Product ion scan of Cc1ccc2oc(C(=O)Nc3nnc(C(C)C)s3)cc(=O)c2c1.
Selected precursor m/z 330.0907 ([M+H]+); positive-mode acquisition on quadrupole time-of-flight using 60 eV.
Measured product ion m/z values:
69.0096 [4]; 77.0397 [20] [C6H5+]; 79.0550 [12]; 84.9865 [4] [C2HN2S+]; 91.0552 [100]; 100.9811 [6]; 103.0549 [76] [C8H7+]; 105.0707 [28]; 106.0660 [7]; 109.0656 [4]; 115.0547 [12] [C9H7+]; 119.0498 [13] [C8H7O+]; 127.0331 [11] [C5H7N2S+]; 127.9925 [5] [C3H2N3OS+]; 135.0449 [9]; 146.0610 [5] [C9H8NO+]; 147.0441 [3] [C9H7O2+]; 161.0602 [59] [C10H9O2+]; 170.0385 [33] [C6H8N3OS+]; 201.0677 [5]
CCS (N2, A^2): 181.1
